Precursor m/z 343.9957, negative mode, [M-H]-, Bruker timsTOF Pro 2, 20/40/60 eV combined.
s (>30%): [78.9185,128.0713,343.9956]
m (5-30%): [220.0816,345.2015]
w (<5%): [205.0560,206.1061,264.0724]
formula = C13H16BrNO3S
smiles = O=C(O)C1(C)CCN(C(=O)C(C)c2ccc(Br)s2)C1
